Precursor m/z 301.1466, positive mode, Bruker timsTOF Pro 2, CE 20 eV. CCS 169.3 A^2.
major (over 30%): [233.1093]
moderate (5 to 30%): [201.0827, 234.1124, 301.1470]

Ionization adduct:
[M+H]+
MolecularFormula:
C16H17FN4O
Fragment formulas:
233.1093 C13H14FN2O+, 201.0827 C12H10FN2+
Structure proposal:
COC1CC(c2ncc[nH]2)N(Cc2cccc(C#N)c2F)C1
